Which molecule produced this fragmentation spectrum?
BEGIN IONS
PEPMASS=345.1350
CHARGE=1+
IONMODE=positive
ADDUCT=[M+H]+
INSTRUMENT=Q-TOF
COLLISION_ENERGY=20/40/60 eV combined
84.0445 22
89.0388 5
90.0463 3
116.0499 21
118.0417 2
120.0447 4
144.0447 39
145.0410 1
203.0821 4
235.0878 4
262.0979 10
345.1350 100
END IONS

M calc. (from [M+H]+): 345.1350 - 1.0073 = 344.1277 Da
Of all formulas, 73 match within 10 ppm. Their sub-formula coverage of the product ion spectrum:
C13H16N10S -0.8 ppm, 100%
C20H16N4O2 +1.2 ppm, 100%
C10H14F2N10O2 +2.3 ppm, 100%
Fragment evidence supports C20H16N4O2 and C13H16N10S equally; accepted formula C20H16N4O2 at +1.2 ppm with RDBE 15.
How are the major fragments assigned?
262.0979 C16H12N3O+, loss of C4H5NO
235.0878 C15H11N2O+, loss of C5H6N2O
144.0447 C9H6NO+, loss of C11H11N3O
120.0447 C7H6NO+, loss of C13H11N3O
116.0499 C8H6N+, loss of C12H11N3O2
89.0388 C7H5+, loss of C13H12N4O2
Here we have 3-(cyanomethyl)-N-[4-(4-methyl-6-oxo-1,6-dihydropyrimidin-2-yl)phenyl]benzamide, C20H16N4O2, whose SMILES is Cc1cc(=O)[nH]c(-c2ccc(NC(=O)c3cccc(CC#N)c3)cc2)n1.
